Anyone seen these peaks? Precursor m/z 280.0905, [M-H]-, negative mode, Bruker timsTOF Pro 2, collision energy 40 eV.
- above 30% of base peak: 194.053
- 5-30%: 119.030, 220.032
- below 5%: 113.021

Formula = C13H13F2N3O2
Smiles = C(OCC)C(=O)Nc1cc(-c2cccc(F)c2F)n[nH]1
Name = N-[3-(2,3-difluorophenyl)-1H-pyrazol-5-yl]-2-ethoxyacetamide
